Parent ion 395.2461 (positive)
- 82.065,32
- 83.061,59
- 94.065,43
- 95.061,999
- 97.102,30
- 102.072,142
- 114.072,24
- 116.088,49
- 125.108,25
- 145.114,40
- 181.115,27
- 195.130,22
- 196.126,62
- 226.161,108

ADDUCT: [M+H]+
FORMULA: C20H31FN4O3
RDBE: 7
SMILES: CN(CC1CC(F)CN1Cc1nccn1C)C(=O)C1(C(=O)O)CCCCCC1
INSTRUMENT: Bruker timsTOF Pro 2
COLLISION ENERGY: 60 eV
CCS: 188.8
